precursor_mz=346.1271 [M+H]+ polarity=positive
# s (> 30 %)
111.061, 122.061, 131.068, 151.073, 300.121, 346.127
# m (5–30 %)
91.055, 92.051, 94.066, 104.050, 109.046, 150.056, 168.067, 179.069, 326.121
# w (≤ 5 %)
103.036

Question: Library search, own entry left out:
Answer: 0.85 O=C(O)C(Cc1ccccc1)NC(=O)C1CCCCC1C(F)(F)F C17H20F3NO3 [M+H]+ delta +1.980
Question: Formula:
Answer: C16H18F3NO4
Question: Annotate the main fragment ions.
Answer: 300.121 C15H17F3NO2+; 179.069 C8H10F3O+; 151.073 C7H10F3+; 131.068 C7H9F2+; 91.055 C7H7+
Question: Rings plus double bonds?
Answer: 7
Question: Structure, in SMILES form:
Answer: O=C(O)COc1cccc(NC(=O)C2CCCCC2C(F)(F)F)c1
Question: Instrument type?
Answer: Bruker timsTOF Pro 2
Question: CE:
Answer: 20/40/60 eV combined
Question: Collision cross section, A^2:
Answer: 173.6
